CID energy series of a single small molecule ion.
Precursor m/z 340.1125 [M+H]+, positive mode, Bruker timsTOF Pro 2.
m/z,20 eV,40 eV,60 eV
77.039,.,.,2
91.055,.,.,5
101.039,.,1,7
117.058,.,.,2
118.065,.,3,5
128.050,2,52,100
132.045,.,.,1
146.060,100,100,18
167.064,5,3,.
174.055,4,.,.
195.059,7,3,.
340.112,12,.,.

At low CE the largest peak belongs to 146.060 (C9H8NO+); by high CE, 128.050 (C9H6N+) is largest.
{"fragments": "146.060 C9H8NO+, 128.050 C9H6N+", "formula": "C18H17N3O2S", "smiles": "CCc1c(C)sc(NC(=O)C2CC(=O)Nc3ccccc32)c1C#N", "name": "N-(3-cyano-4-ethyl-5-methylthiophen-2-yl)-2-oxo-1,2,3,4-tetrahydroquinoline-4-carboxamide"}
